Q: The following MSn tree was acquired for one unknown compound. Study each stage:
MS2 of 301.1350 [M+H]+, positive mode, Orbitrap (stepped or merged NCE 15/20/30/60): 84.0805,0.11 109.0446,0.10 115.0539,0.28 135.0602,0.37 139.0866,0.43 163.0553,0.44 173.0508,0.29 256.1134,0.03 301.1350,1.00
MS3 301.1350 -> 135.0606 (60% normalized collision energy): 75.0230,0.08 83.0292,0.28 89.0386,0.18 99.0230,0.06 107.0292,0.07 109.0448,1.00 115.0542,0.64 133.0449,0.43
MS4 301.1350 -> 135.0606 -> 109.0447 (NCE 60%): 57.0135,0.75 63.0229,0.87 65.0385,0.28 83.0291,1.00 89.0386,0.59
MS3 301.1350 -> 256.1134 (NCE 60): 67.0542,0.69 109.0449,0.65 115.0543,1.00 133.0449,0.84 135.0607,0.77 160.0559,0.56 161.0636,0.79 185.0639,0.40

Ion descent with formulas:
C17H18FN2O2+ -(C8H10N2O2)-> C9H8F+ -(C2H2)-> C7H6F+
C17H18FN2O2+ -(CH3NO)-> C16H15FNO+
Formula: C17H17FN2O2
Smiles: O=C(Nc1noc2c1CCCC2)C1CC1c1ccc(F)cc1
